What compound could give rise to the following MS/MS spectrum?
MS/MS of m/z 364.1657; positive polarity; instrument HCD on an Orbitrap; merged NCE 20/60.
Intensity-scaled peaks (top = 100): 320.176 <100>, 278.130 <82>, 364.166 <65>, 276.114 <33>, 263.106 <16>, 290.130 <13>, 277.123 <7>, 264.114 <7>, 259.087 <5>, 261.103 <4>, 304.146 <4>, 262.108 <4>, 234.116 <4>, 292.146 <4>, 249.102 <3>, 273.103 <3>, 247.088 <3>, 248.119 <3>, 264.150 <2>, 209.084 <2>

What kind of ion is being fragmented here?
[M+H]+
Assigned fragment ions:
320.176 C20H22N3O+, 304.146 C19H18N3O+, 290.130 C18H16N3O+, 278.130 C17H16N3O+, 276.114 C17H14N3O+, 264.114 C16H14N3O+, 261.103 C17H13N2O+, 259.087 C17H11N2O+
Note: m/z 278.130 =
C17H16N3O+
Which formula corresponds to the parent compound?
C21H21N3O3
Structural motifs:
carboxylic acid; benzene ring; pyridine
Known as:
Ozenoxacin
Structure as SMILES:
n1(C2CC2)cc(C(=O)O)c(=O)c2ccc(-c3cnc(NC)c(C)c3)c(C)c21
